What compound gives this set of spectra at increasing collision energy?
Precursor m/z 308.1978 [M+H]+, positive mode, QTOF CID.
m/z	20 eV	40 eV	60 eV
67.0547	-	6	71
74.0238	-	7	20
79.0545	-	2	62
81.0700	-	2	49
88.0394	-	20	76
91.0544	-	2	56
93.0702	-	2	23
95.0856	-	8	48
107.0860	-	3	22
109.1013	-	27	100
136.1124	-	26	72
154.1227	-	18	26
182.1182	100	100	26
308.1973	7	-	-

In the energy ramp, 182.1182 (C10H16NO2+) starts as the base peak and 109.1013 (C8H13+) ends as it.
Base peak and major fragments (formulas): 182.1182 C10H16NO2+, 154.1227 C9H16NO+, 136.1124 C9H14N+, 109.1013 C8H13+, 107.0860 C8H11+, 95.0856 C7H11+, 93.0702 C7H9+, 91.0544 C7H7+. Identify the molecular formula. C16H25N3O3. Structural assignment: CC(C)Cc1noc(CN2C(C(=O)O)CC3CCCCC32)n1.
